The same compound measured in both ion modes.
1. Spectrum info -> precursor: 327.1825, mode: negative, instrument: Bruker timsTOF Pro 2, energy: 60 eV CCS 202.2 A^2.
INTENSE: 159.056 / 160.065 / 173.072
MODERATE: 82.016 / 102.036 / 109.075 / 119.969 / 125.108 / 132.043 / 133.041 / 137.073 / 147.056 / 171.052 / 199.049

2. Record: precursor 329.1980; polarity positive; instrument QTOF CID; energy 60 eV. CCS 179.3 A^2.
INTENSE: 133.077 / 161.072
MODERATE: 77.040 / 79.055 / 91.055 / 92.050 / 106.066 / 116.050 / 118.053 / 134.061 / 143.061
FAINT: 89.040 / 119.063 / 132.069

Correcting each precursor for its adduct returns 328.1898 from 327.1825 as [M-H]-; 328.1907 from 329.1980 as [M+H]+.
- What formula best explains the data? C18H24N4O2
- Formula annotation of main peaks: from the [M-H]- precursor, 199.049 C11H7N2O2-, 173.072 C10H9N2O-, 160.065 C9H8N2O-, 159.056 C9H7N2O-, 82.016 C3H2N2O-
- Proposed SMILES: CCC(C)(CC)c1noc(CCc2c(C)[nH]c(=O)c(C#N)c2C)n1
